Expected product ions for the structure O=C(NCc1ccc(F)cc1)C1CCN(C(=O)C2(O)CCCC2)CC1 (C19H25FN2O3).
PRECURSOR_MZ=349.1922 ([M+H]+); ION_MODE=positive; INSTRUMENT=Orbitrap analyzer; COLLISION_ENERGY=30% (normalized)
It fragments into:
s, > 30 %: 95.049	112.076	237.140
m, 5–30 %: 67.054	109.045	206.118	235.124	331.182
